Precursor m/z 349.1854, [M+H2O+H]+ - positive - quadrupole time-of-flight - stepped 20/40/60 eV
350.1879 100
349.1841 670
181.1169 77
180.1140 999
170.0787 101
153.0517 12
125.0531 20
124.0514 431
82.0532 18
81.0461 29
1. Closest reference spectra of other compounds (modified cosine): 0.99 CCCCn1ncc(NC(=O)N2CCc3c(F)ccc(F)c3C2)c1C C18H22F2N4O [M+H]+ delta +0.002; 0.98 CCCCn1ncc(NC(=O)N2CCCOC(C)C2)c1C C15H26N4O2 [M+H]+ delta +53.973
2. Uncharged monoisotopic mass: 330.1692
3. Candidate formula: C17H22N4O3
4. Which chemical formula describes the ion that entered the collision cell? C17H25N4O4+
5. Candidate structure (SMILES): CN1C(=O)CCC1C(=O)N1CCN(c2ccc(C(N)=O)cc2)CC1
